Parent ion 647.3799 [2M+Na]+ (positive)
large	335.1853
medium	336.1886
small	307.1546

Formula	C18H24N4O
Precursor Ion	C36H48N8NaO2+
Fragments	335.1853 C18H24N4NaO+
Smiles	CCn1cnnc1CNC(=O)C1(c2cc(C)cc(C)c2)CCC1
Name	1-(3,5-dimethylphenyl)-N-[(4-ethyl-4H-1,2,4-triazol-3-yl)methyl]cyclobutane-1-carboxamide
Instrument	Bruker timsTOF Pro 2
Collision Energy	40 eV
Ccs	261.4
